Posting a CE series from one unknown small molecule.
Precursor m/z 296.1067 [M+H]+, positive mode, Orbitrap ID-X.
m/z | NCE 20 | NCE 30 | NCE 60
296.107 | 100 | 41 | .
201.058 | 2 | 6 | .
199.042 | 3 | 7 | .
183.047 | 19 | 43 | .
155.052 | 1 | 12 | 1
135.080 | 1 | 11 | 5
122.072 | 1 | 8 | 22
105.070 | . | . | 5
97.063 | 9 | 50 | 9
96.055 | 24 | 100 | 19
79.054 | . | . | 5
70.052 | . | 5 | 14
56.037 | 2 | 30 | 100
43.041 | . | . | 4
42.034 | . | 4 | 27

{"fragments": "183.047 C9H11O2S+; 155.052 C8H11OS+; 135.080 C9H11O+; 97.063 C4H7N3+; 96.055 C4H6N3+", "formula": "C13H17N3O3S", "smiles": "COc1cc(C)c(S(=O)(=O)Nc2cn[nH]c2C)cc1C"}
